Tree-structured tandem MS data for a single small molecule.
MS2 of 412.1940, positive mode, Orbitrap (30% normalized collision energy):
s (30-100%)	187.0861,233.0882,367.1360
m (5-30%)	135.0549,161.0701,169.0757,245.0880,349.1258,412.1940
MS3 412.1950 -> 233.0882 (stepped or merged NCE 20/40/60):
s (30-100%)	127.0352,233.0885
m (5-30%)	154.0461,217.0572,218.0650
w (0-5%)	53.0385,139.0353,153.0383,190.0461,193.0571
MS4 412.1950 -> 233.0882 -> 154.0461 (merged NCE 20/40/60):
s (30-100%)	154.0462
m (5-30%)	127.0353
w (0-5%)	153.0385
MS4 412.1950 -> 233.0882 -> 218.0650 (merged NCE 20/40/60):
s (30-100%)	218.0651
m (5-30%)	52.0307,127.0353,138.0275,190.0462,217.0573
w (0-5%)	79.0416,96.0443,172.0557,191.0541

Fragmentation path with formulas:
C22H24F2N5O+ -(C9H13N3O)-> C13H11F2N2+ -(CH3)-> C12H8F2N2+
What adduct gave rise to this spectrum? [M+H]+
Molecular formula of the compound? C22H23F2N5O
Assigned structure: CN(C)C(=O)c1cccnc1N1CCC(c2ncc(-c3ccc(F)c(F)c3)[nH]2)CC1
